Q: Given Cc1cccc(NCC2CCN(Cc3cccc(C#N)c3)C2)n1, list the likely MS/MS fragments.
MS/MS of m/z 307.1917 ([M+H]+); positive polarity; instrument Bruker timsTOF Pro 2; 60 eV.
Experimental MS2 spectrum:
big peaks: 89.039 [C7H5+] 92.050 [C6H6N+] 116.050 [C8H6N+]
mid-size peaks: 94.065 [C6H8N+] 121.077 [C7H9N2+] 133.076 [C8H9N2+]
small peaks: 65.039 [C5H5+] 82.065 [C5H8N+] 108.069 [C6H8N2+] 109.076 [C6H9N2+] 132.081 [C9H10N+] 145.077 [C9H9N2+] 147.092 [C9H11N2+]
